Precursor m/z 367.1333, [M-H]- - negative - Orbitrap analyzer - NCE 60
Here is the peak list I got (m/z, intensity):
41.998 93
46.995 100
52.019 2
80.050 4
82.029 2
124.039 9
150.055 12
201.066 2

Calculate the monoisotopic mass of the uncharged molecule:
368.1406
Composition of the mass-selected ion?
C17H23N2O5S-
Fragment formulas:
46.995 CH3S-; 41.998 CNO-
Determine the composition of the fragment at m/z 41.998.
CNO-
Neutral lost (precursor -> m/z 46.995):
C16H20N2O5
Which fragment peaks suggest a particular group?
41.998 = cyanate
MolecularFormula:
C17H24N2O5S
Number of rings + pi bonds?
7
Functional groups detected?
ester, amide, methoxy, thioether, benzene ring
Structure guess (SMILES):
COC(=O)C(CCSC)NC(=O)CCNC(=O)c1cccc(OC)c1
So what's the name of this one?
methyl N-((3-methoxyphenyl)carbonyl)-beta-alanylmethioninate
